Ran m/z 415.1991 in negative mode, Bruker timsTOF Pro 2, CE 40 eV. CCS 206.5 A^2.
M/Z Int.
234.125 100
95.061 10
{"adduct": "[M+HCOO]-", "formula": "C20H26N4O3", "precursor_ion": "C21H27N4O5-", "fragments": "234.125 C12H16N3O2-, 95.061 C5H7N2-", "groups": "amide; lactam; methoxy; benzene ring; pyrazole", "smiles": "c1(OC)ccccc1N1CC(C(=O)NCCCn2nc(C)cc2C)CC1=O"}
